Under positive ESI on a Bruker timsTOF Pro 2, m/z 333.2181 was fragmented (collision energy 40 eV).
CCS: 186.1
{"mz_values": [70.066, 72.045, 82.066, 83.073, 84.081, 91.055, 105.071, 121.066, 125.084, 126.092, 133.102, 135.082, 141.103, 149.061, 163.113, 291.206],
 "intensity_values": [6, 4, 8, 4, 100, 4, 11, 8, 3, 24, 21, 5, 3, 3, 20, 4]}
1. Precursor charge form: [M+H]+
2. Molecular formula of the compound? C19H28N2O3
3. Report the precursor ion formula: C19H29N2O3+
4. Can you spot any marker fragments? 91.055 = benzyl/tropylium, 84.081 = tetrahydropyridinium (piperidine type)
5. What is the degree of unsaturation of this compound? 7
6. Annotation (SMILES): CC(=O)N1CCC(NC(=O)COc2cc(C(C)C)ccc2C)CC1
